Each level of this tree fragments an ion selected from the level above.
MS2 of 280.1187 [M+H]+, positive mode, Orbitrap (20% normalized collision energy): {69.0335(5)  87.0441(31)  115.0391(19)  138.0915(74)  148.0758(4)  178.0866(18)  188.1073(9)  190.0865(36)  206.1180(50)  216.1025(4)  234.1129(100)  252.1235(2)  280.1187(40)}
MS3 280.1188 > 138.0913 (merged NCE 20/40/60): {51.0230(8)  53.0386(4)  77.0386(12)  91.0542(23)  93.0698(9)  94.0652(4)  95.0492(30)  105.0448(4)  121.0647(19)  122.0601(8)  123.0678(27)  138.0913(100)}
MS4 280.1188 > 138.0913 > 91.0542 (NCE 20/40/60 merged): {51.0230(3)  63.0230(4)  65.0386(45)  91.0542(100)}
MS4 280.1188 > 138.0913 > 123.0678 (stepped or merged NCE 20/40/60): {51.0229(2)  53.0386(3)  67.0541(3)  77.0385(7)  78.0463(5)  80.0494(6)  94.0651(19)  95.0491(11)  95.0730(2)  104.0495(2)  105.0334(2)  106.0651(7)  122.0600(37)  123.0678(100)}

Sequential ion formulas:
C14H18NO5+ -(C6H6O4)-> C8H12NO+ -(CH5NO)-> C7H7+
C14H18NO5+ -(C6H6O4)-> C8H12NO+ -(CH3)-> C7H9NO+
Question: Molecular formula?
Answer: C14H17NO5
Question: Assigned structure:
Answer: Cc1ccc(NC(=O)C2CCC(C(=O)O)O2)c(C)c1O
